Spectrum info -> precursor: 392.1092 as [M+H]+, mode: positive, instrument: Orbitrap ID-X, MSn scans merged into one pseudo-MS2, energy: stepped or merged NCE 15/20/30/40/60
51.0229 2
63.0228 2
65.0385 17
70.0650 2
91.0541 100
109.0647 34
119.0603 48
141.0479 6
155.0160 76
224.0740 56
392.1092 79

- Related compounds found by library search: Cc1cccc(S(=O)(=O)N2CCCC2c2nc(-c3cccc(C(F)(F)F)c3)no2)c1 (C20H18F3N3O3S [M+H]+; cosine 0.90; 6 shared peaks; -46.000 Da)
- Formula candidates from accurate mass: C13H28Cl2N3O2PS (+0.6 ppm), C12H21Cl2F6N3 (+0.6 ppm), C18H21N3O3S2 (-1.3 ppm), C16H15F2N7OS (-1.9 ppm), C12H17F4N3O7 (+4.2 ppm); 74 CHNOPSFCl formulas within 5 ppm
- Elemental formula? C18H21N3O3S2
- Which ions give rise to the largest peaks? 224.0740 C11H14NO2S+; 155.0160 C7H7O2S+; 141.0479 C6H9N2S+; 91.0541 C7H7+; 65.0385 C5H5+
- Report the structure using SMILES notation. Cc1ccc(S(=O)(=O)N2CCCC2C(=O)Nc2nc3c(s2)CCC3)cc1
